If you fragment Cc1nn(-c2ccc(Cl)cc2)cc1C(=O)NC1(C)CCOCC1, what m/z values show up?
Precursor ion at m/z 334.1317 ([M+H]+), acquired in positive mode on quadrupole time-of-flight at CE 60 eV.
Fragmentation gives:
Intense: 219.033 [C11H8ClN2O+]; 150.011; 111.000 [C6H4Cl+] | Moderate: 123.000; 138.011; 117.058; 193.053 [C10H10ClN2+]; 128.062; 176.014; 164.027; 156.069 [C10H8N2+]; 184.064; 155.061 [C10H7N2+]; 178.006; 191.037 [C10H8ClN2+]; 152.026; 125.016 [C7H6Cl+]; 179.010; 167.038; 163.032
